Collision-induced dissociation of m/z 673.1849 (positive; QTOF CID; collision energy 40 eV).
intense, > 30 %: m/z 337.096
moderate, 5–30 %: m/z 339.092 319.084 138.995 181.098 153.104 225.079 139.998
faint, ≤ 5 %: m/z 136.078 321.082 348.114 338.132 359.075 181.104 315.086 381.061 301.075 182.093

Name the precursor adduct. [2M+H]+. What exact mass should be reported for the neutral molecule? 336.0877. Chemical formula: C16H17ClN2O4. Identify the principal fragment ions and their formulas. 337.096 C16H18ClN2O4+, 319.084 C16H16ClN2O3+, 225.079 C11H14ClN2O+, 181.098 C9H13N2O2+, 153.104 C8H13N2O+, 138.995 C7H4ClO+. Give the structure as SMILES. O=C(c1cccc(Cl)c1)N1CCN(C(=O)C2(C(=O)O)CC2)CC1.
